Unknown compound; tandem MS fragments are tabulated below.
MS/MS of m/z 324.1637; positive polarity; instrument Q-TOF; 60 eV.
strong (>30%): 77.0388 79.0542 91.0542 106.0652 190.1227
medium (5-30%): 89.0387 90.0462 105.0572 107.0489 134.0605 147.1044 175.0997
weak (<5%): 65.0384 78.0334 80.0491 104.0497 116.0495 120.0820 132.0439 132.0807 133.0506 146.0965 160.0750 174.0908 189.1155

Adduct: [M+H]+
Formula: C17H25NO3S
Smiles: CC(C)(C)C(=O)Nc1cccc(CS(=O)C2CCOCC2)c1
